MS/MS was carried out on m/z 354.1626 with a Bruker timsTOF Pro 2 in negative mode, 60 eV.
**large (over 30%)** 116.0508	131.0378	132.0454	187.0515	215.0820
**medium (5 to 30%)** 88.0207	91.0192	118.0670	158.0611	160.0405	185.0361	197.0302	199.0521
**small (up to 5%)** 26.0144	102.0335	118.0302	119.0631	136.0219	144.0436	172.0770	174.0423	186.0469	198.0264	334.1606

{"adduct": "[M-H]-", "formula": "C20H22FN3O2", "smiles": "CC(=O)Nc1cc(C(=O)NCC(C)N2CCc3ccccc32)ccc1F"}
